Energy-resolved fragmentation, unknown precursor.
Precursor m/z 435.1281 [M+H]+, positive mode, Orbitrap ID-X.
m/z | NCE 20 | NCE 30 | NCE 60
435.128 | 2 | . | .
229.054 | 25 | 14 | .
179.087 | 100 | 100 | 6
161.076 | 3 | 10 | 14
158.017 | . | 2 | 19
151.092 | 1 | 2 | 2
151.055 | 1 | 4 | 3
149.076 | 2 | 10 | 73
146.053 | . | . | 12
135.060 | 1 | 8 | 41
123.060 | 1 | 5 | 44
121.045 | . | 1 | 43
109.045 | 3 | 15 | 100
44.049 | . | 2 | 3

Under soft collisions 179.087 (C11H12FO+) leads; under hard collisions 109.045 (C7H6F+) leads.
- Proposed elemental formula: C22H21ClF2N2O3
- Deduced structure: O=C1C(NC(=O)C2(c3ccc(F)cc3)CCOCC2)CCN1c1ccc(Cl)c(F)c1
